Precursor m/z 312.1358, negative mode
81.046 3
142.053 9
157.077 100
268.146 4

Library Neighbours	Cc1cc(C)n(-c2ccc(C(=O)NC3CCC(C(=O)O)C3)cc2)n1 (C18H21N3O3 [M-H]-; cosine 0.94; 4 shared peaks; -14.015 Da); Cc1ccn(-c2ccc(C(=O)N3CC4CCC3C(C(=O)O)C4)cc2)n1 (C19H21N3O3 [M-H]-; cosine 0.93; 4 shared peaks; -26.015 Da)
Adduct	[M-H]-
Neutral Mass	313.1426
Formula	C17H19N3O3
Fragments	268.146 C16H18N3O-; 157.077 C10H9N2-; 142.053 C9H6N2-
Smiles	Cc1ccn(-c2ccc(C(=O)N3CCCC3CC(=O)O)cc2)n1
Instrument	Bruker timsTOF Pro 2
Collision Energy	40 eV
Ccs	188.2
